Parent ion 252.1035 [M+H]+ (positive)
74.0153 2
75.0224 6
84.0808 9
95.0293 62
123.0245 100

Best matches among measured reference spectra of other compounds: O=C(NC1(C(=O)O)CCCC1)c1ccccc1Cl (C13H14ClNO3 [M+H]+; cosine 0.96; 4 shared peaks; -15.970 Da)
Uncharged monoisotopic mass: 251.0958
What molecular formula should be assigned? C13H14FNO3
Peak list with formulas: 123.0245 C7H4FO+; 95.0293 C6H4F+; 84.0808 C5H10N+
Any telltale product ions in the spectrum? 84.0808 = tetrahydropyridinium (piperidine type)
Molecular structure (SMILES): N1(C(=O)c2ccc(F)cc2)CCCCC1C(=O)O
Which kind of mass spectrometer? Bruker timsTOF Pro 2
Collision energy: 40 eV
Collision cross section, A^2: 151.3
